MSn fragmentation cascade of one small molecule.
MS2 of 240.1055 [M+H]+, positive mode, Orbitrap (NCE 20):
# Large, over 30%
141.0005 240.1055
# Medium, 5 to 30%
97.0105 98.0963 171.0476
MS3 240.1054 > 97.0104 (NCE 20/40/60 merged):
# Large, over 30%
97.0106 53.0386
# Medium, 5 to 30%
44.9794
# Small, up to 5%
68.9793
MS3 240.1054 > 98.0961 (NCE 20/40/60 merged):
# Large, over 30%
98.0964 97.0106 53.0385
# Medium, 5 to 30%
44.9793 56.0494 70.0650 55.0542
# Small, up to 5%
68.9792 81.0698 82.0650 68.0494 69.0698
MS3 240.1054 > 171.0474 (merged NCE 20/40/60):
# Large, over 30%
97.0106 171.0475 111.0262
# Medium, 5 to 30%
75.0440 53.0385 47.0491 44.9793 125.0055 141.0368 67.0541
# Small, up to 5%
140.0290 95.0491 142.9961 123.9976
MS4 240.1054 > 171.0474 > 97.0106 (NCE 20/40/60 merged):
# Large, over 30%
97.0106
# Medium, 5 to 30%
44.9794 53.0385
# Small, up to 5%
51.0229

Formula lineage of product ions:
C12H18NO2S+ -(C7H13NO2)-> C5H5S+
C12H18NO2S+ -(C6H6O2S)-> C6H12N+
Q: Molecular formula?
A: C12H17NO2S
Q: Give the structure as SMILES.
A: CC1CCCN(Cc2ccc(C(=O)O)s2)C1
